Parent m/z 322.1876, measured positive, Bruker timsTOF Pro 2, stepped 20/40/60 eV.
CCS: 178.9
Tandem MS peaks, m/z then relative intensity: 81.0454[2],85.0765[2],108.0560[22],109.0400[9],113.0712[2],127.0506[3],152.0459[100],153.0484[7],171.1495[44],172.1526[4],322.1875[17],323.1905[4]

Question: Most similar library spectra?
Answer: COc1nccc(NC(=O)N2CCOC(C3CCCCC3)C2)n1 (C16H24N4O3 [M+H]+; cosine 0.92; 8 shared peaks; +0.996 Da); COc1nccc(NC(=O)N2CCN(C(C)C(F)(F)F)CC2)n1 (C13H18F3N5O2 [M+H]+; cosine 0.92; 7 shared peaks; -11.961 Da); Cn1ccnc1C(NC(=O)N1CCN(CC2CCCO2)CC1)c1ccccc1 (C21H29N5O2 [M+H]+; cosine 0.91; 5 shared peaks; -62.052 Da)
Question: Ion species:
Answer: [M+H]+
Question: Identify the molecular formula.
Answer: C15H23N5O3
Question: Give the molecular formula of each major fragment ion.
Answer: 171.1495 C9H19N2O+, 152.0459 C6H6N3O2+, 109.0400 C5H5N2O+, 108.0560 C5H6N3+
Question: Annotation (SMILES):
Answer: COc1nccc(NC(=O)N2CCN(C(=O)C(C)(C)C)CC2)n1
Question: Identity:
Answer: 4-(2,2-dimethylpropanoyl)-N-(2-methoxypyrimidin-4-yl)piperazine-1-carboxamide
